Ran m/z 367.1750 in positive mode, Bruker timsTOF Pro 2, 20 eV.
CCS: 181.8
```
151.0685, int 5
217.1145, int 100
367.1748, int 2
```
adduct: [M+H]+
formula: C18H21F3N4O
smiles: CC1(C)CN(CC(=O)NCC(F)F)C1c1nccn1-c1ccc(F)cc1
name: N-(2,2-difluoroethyl)-2-{2-[1-(4-fluorophenyl)-1H-imidazol-2-yl]-3,3-dimethylazetidin-1-yl}acetamide
